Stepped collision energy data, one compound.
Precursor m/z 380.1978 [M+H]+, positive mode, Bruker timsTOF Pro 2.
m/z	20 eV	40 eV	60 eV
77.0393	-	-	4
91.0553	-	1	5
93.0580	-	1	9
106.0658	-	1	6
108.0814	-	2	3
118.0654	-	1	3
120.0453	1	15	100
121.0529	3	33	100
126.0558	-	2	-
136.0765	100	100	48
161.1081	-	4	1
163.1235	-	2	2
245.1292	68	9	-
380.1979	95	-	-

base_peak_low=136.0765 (C8H10NO+); base_peak_high=121.0529 (C7H7NO+)
For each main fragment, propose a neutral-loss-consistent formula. 245.1292 C14H17N2O2+; 136.0765 C8H10NO+; 121.0529 C7H7NO+; 120.0453 C7H6NO+. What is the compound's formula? C22H25N3O3. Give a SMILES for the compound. C1(C(=O)N2CCN(c3ccccc3)CC2)CC(=O)N(c2ccccc2OC)C1.
